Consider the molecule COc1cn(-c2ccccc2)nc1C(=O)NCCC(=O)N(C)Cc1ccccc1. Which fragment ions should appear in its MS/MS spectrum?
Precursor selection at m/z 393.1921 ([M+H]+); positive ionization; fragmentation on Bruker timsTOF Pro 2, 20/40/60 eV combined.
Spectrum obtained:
91.0547,14 C7H7+ | 104.0501,8 C7H6N+ | 176.1076,5 C11H14NO+ | 201.0666,100 C11H9N2O2+ | 218.0929,4 C11H12N3O2+ | 230.0928,7 C12H12N3O2+ | 272.1035,48 C14H14N3O3+ | 393.1925,7 C22H25N4O3+.
Collision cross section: 204.8
